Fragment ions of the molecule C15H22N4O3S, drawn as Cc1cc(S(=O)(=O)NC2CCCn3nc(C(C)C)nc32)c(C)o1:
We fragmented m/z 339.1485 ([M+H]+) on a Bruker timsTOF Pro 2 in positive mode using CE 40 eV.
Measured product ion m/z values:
68.0495: 14, 70.0652: 2, 95.0494: 3, 95.0606: 4, 97.0762: 10, 111.0441: 4, 122.0716: 10, 159.0115: 3, 164.1189: 100
Collision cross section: 180.3
